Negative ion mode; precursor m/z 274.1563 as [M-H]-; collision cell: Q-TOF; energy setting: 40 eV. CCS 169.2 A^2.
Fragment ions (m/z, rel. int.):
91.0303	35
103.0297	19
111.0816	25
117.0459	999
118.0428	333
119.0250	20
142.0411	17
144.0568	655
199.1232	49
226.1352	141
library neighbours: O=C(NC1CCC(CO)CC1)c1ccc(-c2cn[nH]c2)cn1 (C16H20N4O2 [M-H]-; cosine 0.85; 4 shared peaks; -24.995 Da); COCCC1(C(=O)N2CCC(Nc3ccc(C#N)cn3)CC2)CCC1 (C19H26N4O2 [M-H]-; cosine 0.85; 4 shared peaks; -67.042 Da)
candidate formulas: C15H21N3O2 (+0.7 ppm), C10H22ClN7 (+3.8 ppm), C10H21F4N3O (+5.5 ppm), C8H18FN9O (+6.3 ppm), C13H20F3N3 (+9.6 ppm); 9 CHNOPSFCl formulas within 10 ppm
formula: C15H21N3O2
smiles: N#Cc1ccc(NC(CO)C(O)C2CCCCC2)nc1
